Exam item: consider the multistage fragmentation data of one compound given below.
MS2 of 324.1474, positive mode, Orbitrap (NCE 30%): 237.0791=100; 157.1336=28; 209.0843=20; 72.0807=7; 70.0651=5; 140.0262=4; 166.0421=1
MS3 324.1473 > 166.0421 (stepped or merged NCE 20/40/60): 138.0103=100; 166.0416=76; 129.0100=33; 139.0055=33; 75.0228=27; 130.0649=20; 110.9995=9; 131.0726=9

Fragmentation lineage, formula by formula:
C16H23ClN3O2+ -(C7H14N2O2)-> C9H9ClN+
What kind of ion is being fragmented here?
[M+H]+
From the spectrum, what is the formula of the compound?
C16H22ClN3O2
SMILES:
O=C(CN(C)C1CCN(c2ccccc2Cl)C1=O)NC(C)C
